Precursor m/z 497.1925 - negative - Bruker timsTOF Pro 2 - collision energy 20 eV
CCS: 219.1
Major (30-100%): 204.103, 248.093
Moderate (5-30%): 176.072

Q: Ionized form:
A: [2M-H]-
Q: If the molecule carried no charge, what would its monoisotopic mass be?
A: 249.1001
Q: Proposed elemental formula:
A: C13H15NO4
Q: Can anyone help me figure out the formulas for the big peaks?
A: 248.093 C13H14NO4-, 204.103 C12H14NO2-, 176.072 C10H10NO2-
Q: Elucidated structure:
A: c1(C(NC(=O)C2CCCO2)C(=O)O)ccccc1
